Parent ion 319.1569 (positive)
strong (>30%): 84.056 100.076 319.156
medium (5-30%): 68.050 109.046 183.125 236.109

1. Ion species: [M+H]+
2. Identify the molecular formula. C16H19FN4O2
3. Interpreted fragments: 236.109 C13H15FNO2+; 109.046 C7H6F+; 100.076 C5H10NO+; 84.056 C3H6N3+; 68.050 C4H6N+
4. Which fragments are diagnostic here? 109.046 = fluorobenzyl
5. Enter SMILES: COC1CC(c2nncn2C)N(C(=O)Cc2ccccc2F)C1
6. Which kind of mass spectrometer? Bruker timsTOF Pro 2
7. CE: 20/40/60 eV combined
8. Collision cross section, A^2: 169.8
